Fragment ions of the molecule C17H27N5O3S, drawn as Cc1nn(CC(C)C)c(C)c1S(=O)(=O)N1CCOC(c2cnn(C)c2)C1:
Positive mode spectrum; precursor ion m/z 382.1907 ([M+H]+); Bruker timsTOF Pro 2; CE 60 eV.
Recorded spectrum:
high [> 30 %]: 136.0877 [C7H10N3+]; 107.0610 [C6H7N2+]; 95.0608 [C5H7N2+]; 159.0229; 109.0764 [C6H9N2+]; 111.0558 [C5H7N2O+]
mid [5–30 %]: 80.0498 [C5H6N+]; 83.0606 [C4H7N2+]; 119.0606 [C7H7N2+]; 105.0451 [C6H5N2+]; 121.0639; 94.0650 [C6H8N+]
